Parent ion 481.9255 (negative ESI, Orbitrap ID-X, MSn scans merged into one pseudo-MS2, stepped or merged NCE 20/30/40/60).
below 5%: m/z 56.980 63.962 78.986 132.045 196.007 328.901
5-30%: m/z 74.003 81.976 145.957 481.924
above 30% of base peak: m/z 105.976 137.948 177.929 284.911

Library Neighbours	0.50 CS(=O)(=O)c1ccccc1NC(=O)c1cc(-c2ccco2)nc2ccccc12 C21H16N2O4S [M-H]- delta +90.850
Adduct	[M-H]-
Formula	C18H11Cl2N3O3S3
Fragments	284.911 C10H3Cl2N2S2-; 177.929 C5H2Cl2NS-; 145.957 C5H2Cl2N-; 137.948 C5NS2-; 105.976 C5NS-
Smiles	CS(=O)(=O)c1ccc(NC(=O)c2cc(C#N)c(Sc3c(Cl)cncc3Cl)s2)cc1
